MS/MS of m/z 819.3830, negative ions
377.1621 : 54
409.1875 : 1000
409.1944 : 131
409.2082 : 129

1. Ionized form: [2M-H]-
2. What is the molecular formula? C22H26N4O4
3. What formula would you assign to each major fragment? 409.1875 C22H25N4O4-, 377.1621 C21H21N4O3-
4. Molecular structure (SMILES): COC1(c2nc(C3CCOCC3)no2)CCN(C(=O)c2cc3ccccc3[nH]2)CC1
5. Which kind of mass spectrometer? Bruker timsTOF Pro 2
6. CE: 40 eV
7. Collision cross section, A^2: 288.7
